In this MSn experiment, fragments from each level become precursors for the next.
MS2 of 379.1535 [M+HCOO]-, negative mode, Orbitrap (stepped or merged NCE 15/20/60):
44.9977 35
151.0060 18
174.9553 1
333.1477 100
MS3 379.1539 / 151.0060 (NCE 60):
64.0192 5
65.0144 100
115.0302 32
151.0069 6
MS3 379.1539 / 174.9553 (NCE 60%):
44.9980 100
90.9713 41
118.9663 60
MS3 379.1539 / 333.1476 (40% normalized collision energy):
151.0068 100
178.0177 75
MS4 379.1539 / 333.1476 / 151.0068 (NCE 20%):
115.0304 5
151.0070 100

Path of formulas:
C18H24ClN4O3-, minus CH2O2 gives C17H22ClN4O-
{"formula": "C17H23ClN4O", "smiles": "CC(C)(C)CC(C)(C)NC(=O)c1cc(-n2cnnc2)ccc1Cl"}
